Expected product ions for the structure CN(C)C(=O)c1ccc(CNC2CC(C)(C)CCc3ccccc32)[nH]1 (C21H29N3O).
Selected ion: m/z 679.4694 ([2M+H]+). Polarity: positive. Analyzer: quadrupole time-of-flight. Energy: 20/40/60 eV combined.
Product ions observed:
106.029 | 3,
117.070 | 5,
131.086 | 3,
151.087 | 100,
168.113 | 5,
173.133 | 37,
190.159 | 7,
340.239 | 41
